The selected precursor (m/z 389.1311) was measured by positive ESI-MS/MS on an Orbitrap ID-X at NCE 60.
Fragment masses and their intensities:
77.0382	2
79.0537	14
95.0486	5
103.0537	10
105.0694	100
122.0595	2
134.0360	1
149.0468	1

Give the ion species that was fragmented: [M+H]+. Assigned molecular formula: C23H20N2O2S. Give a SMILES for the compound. Oc1ccc(-c2csc(=Nc3ccccc3)n2CCc2ccccc2)c(O)c1.
